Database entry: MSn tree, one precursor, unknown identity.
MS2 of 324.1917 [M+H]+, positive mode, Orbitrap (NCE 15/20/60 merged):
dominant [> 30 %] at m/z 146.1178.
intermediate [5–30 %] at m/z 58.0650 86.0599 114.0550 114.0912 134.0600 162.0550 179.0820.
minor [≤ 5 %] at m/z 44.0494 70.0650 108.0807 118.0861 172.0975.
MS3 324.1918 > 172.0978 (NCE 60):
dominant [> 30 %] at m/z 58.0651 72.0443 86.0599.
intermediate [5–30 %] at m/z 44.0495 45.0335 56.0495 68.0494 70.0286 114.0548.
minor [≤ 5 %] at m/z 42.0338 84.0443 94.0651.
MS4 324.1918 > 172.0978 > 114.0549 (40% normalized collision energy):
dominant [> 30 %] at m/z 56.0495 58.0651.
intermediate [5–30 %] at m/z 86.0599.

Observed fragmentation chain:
C16H26N3O4+ -(C8H12N2O)-> C8H14NO3+ -(C3H6O)-> C5H8NO2+
Formula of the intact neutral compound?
C16H25N3O4
Structural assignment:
CCc1c(C(=O)N2CCOCC2CCOC)[nH]c(C)c1C(N)=O
